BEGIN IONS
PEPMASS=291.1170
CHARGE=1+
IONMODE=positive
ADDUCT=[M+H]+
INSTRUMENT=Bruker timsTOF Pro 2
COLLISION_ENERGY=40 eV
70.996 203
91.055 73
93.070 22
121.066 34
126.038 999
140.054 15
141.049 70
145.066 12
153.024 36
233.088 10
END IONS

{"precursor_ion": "C15H19N2O2S+", "formula": "C15H18N2O2S", "smiles": "CCc1nc(CNC(=O)COc2ccc(C)cc2)cs1"}
